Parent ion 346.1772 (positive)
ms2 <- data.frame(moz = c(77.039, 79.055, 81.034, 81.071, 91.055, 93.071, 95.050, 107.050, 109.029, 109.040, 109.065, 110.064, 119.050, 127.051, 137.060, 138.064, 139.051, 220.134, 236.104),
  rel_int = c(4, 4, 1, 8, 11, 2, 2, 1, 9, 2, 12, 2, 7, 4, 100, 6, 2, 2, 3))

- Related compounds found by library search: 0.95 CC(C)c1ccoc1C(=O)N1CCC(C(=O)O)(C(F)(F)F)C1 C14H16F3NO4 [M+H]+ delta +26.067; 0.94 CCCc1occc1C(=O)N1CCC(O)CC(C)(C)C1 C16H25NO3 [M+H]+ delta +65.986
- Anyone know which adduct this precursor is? [M+H]+
- Mass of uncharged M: 345.1689
- What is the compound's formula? C18H23N3O4
- Functional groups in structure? carboxylic acid; amide; piperidine; furan; pyrazole
- Structure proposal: Cc1c(C(=O)O)cnn1C1CCN(C(=O)c2occc2C(C)C)CC1
- Instrument: Bruker timsTOF Pro 2
- Energy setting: 40 eV
- Collision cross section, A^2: 183.0
